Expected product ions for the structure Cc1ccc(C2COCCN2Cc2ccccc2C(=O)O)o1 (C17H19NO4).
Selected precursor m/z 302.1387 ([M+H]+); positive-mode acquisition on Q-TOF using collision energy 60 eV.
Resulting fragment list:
77.0395:595[C6H5+] 79.0553:395[C6H7+] 89.0393:55[C7H5+] 91.0552:550[C7H7+] 95.0496:84[C6H7O+] 104.0501:901[C7H6N+] 105.0584:247[C7H7N+] 107.0497:196[C7H7O+] 119.0502:54[C8H7O+] 132.0450:212[C8H6NO+] 133.0292:145[C8H5O2+] 135.0447:999[C8H7O2+]
CCS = 164.6
